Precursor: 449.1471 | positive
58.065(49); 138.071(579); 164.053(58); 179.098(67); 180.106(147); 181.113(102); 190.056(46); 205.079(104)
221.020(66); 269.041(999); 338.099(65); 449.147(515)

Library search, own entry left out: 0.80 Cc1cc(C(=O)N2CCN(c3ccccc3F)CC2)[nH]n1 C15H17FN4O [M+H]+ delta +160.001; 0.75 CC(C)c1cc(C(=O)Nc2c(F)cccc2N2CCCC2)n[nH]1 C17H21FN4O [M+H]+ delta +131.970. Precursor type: [M+H]+. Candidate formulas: C13H21FN10O5S (-0.6 ppm), C21H25FN4O2S2 (-1.1 ppm), C27H23F2O2P (-1.2 ppm), C18H23F3N4O4S (+1.4 ppm), C23H20F4N2O3 (-2.6 ppm); 135 CHNOPSFCl formulas within 5 ppm. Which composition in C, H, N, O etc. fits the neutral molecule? C21H25FN4O2S2. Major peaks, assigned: 338.099 C15H20N3O2S2+, 269.041 C11H13N2O2S2+, 221.020 C10H9N2S2+, 205.079 C11H13N2S+, 181.113 C10H14FN2+, 179.098 C10H12FN2+, 138.071 C8H9FN+, 58.065 C3H8N+. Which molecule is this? 1-{[4-(3,4-DIMETHYL-1H-PYRAZOL-5-YL)-2,5-DIMETHYLTHIOPHEN-3-YL]SULFONYL}-4-(2-FLUOROPHENYL)PIPERAZINE. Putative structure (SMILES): Cc1[nH]nc(-c2c(C)sc(C)c2S(=O)(=O)N2CCN(c3ccccc3F)CC2)c1C. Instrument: Orbitrap ID-X, MSn scans merged into one pseudo-MS2. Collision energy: stepped or merged NCE 20/30/40/60.
